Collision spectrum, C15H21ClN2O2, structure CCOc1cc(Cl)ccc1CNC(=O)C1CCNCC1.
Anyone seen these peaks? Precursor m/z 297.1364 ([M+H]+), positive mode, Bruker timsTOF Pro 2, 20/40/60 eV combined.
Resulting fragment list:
77.0399;10 <C6H5+>
84.0821;13 <C5H10N+>
89.0398;6 <C7H5+>
105.0711;10 <C8H9+>
112.0768;63 <C6H10NO+>
125.0162;27 <C7H6Cl+>
134.0737;6
141.0112;34 <C7H6ClO+>
141.0472;10 <C8H10Cl+>
169.0426;100 <C9H10ClO+>
186.0690;5 <C9H13ClNO+>
297.1371;77 <C15H22ClN2O2+>
